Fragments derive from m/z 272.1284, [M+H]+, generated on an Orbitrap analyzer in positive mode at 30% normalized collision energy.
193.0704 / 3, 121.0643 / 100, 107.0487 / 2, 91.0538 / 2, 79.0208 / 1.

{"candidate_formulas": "C16H17NO3 (+1.0 ppm), C14H19F2NS (+1.8 ppm), C10H23Cl2N3O (-2.6 ppm), C10H18N5O2P (+4.8 ppm); 12 CHNOPSFCl formulas within 5 ppm", "formula": "C16H17NO3", "precursor_ion": "C16H18NO3+", "fragments": "121.0643 C8H9O+"}
